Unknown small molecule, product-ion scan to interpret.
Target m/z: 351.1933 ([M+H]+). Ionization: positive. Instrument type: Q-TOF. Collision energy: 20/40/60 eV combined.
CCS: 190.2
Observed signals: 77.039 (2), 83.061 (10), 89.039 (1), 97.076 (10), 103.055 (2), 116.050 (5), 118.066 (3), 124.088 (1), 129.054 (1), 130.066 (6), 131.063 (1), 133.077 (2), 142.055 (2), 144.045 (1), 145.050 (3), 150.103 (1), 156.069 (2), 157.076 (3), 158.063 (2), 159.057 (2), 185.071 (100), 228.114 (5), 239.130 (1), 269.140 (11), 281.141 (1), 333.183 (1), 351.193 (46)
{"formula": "C19H22N6O", "smiles": "c1cnc(C2CNCCN2C(=O)c2cnn(-c3ccccc3)c2C)n1C"}
